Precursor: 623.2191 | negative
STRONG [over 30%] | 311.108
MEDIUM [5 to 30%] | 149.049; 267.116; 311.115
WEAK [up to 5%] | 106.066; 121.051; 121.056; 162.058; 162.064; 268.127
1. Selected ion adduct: [2M-H]-
2. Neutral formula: C14H20N2O4S
3. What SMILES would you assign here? CC1CCCN(S(=O)(=O)N(C)c2ccc(C(=O)O)cc2)C1
4. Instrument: Bruker timsTOF Pro 2
5. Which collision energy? 40 eV
6. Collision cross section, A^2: 241.0
